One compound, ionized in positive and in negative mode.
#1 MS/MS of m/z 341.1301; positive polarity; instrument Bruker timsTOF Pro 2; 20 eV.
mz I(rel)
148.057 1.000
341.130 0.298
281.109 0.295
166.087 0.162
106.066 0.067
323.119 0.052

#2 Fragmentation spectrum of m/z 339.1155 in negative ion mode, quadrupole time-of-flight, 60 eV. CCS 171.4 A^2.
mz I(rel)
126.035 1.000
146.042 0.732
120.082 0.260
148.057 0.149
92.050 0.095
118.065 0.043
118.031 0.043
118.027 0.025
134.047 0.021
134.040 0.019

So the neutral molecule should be 340.1228 from 341.1301 as [M+H]+, 340.1228 from 339.1155 as [M-H]-.
{"formula": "C19H17FN2O3", "fragments": "from the [M-H]- precursor, 148.057 C9H7FN-, 146.042 C9H5FN-, 126.035 C9H4N-, 120.082 C8H10N-, 92.050 C6H6N-", "smiles": "O=C(O)CCc1ccc(NC(=O)Cc2c[nH]c3ccc(F)cc23)cc1"}
